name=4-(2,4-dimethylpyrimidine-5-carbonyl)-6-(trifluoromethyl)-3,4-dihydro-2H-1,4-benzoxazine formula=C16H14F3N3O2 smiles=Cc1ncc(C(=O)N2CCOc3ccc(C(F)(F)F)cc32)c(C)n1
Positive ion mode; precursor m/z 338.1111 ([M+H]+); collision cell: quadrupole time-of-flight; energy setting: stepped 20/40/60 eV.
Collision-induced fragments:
m/z=80.050, I=61
m/z=94.030, I=127
m/z=107.061, I=127
m/z=135.056, I=575
m/z=137.072, I=45
m/z=212.071, I=28
m/z=298.100, I=33
m/z=318.106, I=631
m/z=338.112, I=1000
CCS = 168.8
